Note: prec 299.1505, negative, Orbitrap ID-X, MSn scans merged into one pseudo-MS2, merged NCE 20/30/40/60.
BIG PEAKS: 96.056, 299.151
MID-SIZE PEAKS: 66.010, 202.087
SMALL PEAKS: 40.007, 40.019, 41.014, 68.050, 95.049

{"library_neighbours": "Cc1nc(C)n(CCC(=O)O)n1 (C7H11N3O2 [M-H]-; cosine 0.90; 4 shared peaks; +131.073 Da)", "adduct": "[M-H]-", "neutral_mass": "300.1586", "formula": "C16H20N4O2", "fragments": "202.087 C12H12NO2-, 96.056 C4H6N3-, 40.019 C2H2N-", "rdbe": "9", "groups": "amide; ketone; benzene ring", "name": "N-(3-acetylphenyl)-3-(3,5-dimethyl-1H-1,2,4-triazol-1-yl)butanamide", "smiles": "CC(=O)c1cccc(NC(=O)CC(C)n2nc(C)nc2C)c1"}
